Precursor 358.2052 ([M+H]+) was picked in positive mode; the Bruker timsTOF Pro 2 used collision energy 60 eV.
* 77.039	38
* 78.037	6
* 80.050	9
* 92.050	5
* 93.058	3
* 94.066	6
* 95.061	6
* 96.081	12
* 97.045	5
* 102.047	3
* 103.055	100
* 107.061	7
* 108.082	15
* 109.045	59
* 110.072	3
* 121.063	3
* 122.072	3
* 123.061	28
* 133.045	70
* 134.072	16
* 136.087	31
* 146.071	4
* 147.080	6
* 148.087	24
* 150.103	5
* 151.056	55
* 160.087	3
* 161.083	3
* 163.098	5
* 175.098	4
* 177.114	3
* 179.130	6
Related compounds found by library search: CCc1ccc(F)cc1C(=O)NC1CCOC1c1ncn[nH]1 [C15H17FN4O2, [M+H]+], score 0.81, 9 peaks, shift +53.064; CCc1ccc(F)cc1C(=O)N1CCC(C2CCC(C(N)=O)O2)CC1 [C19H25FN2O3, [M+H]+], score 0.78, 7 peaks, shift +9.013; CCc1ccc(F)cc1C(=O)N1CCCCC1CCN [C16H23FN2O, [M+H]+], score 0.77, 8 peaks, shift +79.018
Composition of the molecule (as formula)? C19H24FN5O
Report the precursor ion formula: C19H25FN5O+
Anyone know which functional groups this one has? amide; tertiary amine; benzene ring; pyrrolidine; aryl fluoride
Compound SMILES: CCc1ccc(F)cc1C(=O)N1CC2(CN(C)CC2c2nnc(C)[nH]2)C1
Exam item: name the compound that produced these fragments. 2-(2-ethyl-5-fluorobenzoyl)-6-methyl-8-(5-methyl-4H-1,2,4-triazol-3-yl)-2,6-diazaspiro[3.4]octane
